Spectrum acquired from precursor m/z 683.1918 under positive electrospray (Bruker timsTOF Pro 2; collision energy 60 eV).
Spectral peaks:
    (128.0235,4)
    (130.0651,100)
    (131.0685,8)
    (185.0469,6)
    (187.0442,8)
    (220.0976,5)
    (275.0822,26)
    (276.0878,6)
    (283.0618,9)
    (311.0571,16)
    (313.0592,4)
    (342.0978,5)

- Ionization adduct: [2M+H]+
- What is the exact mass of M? 341.0931
- Proposed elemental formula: C18H16ClN3O2
- Which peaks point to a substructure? 130.0651 = indolylmethyl (quinolinium)
- RDBE: 12
- Structure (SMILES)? c1ccc2[nH]cc(CC(=O)Nc3cc(C(=O)NC)ccc3Cl)c2c1
